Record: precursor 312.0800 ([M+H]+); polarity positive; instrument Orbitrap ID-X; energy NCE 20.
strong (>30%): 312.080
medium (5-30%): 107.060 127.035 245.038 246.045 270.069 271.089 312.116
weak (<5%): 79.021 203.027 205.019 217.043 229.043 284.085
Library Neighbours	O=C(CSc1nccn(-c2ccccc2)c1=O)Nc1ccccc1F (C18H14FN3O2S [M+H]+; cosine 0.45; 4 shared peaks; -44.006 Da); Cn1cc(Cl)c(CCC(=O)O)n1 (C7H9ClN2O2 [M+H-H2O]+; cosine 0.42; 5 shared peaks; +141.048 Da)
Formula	C16H13N3O2S
Class	Organoheterocyclic compounds / Thienopyrimidines
Smiles	Cc1ccc(-c2csc3nc(C)n(-n4cccc4)c(=O)c23)o1
Name	2-methyl-5-(5-methyl-2-furanyl)-3-(1-pyrrolyl)-4-thieno[2,3-d]pyrimidinone
